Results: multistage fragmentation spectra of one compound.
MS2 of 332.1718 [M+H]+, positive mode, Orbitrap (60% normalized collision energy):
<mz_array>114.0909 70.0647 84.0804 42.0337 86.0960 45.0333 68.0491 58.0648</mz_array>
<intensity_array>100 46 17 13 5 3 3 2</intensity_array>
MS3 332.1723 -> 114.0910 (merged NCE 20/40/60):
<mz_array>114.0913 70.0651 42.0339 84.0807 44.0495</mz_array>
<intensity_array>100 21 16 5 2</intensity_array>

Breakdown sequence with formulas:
C16H22N5O3+ -(C10H10N4O2)-> C6H12NO+
Which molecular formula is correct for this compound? C16H21N5O3
Elucidated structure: n1oc(C2CC2)cc1C(=O)Nc1cnn(CCN2CCOCC2)c1
